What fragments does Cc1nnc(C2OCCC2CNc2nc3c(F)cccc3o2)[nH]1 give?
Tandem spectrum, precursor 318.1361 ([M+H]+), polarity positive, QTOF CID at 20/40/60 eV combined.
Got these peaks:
	136.087/226 C7H10N3+
	138.103/34 C7H12N3+
	148.088/51
	153.046/31 C7H6FN2O+
	154.098/145
	165.047/266 C8H6FN2O+
	166.098/379
	318.137/1000 C15H17FN5O2+
Collision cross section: 166.6
